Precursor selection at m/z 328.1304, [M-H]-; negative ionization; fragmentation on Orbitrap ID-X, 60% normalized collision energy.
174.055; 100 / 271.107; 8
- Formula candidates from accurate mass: C17H19N3O4 (+0.4 ppm), C10H25ClN5O3P (-2.1 ppm), C11H25Cl2N5O2 (-2.6 ppm), C20H18F3N (-4.4 ppm), C15H24NO5P (-4.7 ppm); 24 CHNOPSFCl formulas within 5 ppm
- Composition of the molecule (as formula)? C17H19N3O4
- Any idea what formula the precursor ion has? C17H18N3O4-
- RDB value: 10
- What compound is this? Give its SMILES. Cc1cc(=O)oc2cc(NC(=O)C3CCCN3C(=O)CN)ccc12
